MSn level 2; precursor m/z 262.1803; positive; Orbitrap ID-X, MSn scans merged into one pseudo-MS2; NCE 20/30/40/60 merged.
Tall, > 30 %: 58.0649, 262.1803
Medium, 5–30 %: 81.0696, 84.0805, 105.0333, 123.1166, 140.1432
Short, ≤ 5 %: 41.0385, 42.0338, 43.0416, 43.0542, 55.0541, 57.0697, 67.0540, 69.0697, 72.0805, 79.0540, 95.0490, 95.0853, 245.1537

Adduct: [M+H]+
Candidate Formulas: C16H23NO2 (+0.6 ppm), C9H23N7S (-2.1 ppm), C13H24FNO3 (-3.8 ppm), C11H24ClN5 (+3.8 ppm)
Formula: C16H23NO2
Precursor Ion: C16H24NO2+
Smiles: c1(C(=O)OC2CC(C)(C)NC(C)(C)C2)ccccc1
